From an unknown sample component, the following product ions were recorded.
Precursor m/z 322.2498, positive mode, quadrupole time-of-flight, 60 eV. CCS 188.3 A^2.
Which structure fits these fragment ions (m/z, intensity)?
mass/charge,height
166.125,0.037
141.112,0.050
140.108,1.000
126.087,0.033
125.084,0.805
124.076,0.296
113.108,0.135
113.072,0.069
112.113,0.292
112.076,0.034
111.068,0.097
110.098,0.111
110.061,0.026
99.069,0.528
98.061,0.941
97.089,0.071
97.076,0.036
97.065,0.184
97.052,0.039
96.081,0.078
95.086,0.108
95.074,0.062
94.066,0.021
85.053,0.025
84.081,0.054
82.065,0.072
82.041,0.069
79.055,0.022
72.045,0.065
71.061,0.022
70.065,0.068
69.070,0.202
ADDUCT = [M+H]+
FORMULA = C18H31N3O2
GROUPS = amide, tertiary amine, piperazine
SMILES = C(C)(C(=O)NCCN1CCN(C(=O)C(C)C2CC2)CC1)C1CC1
